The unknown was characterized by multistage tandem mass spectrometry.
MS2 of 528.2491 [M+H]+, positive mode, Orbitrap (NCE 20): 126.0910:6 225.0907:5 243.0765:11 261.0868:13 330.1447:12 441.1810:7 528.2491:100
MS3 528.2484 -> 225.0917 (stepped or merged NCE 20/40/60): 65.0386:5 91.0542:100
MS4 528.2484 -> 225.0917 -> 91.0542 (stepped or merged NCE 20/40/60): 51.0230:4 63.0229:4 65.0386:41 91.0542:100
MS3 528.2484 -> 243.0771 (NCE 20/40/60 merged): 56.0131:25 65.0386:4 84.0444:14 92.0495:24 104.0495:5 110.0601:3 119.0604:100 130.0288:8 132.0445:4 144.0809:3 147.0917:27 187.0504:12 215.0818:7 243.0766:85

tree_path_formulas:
C31H34N3O5+ -(C16H21N3O3)-> C15H13O2+ -(C8H6O2)-> C7H7+
C31H34N3O5+ -(C18H23NO2)-> C13H11N2O3+
Provide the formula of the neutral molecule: C31H33N3O5
Proposed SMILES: n1ccc(C2C(=C(O)c3ccc(OCc4ccccc4)c(C)c3)C(=O)C(=O)N2CCCN2CCOCC2)cc1
